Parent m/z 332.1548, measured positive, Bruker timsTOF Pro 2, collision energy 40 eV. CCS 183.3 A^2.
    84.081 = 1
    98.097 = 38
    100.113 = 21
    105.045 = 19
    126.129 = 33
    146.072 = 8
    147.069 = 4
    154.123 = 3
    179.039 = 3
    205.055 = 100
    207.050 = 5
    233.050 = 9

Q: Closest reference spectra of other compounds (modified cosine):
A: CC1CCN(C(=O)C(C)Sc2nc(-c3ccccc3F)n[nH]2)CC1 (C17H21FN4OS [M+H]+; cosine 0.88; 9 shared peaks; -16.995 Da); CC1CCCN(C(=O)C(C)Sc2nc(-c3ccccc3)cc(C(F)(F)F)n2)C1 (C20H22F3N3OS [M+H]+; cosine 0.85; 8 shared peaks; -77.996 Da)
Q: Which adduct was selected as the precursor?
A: [M+H]+
Q: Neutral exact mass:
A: 331.1467
Q: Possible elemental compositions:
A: C13H22FN5O2S (-0.9 ppm), C16H21N5OS (+2.5 ppm), C8H17F4N9O (-5.1 ppm), C11H21F4N5S (+6.5 ppm), C9H22FN5O7 (-8.5 ppm); 43 CHNOPSFCl formulas within 10 ppm
Q: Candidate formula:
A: C16H21N5OS
Q: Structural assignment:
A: CC1CCN(C(=O)C(C)Sc2n[nH]c(-c3ccccn3)n2)CC1
